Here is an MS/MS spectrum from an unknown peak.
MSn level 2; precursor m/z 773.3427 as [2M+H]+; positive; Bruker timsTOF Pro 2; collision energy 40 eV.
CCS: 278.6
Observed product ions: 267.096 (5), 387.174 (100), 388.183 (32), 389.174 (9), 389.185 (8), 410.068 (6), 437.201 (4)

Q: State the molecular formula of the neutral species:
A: C21H26N2O3S
Q: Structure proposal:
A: Cc1ccc(C)c(OC2CCN(C(=O)c3cnc(C4CCCO4)s3)CC2)c1
